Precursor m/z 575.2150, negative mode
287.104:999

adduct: [2M-H]-
neutral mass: 288.1110
formula: C15H16N2O4
groups: carboxylic acid, amide, lactam, benzene ring, pyrrolidine
smiles: O=C1CCc2cc(C(=O)N3CCC(C(=O)O)C3)ccc2N1
instrument: Bruker timsTOF Pro 2
collision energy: 20 eV
ccs: 225.0
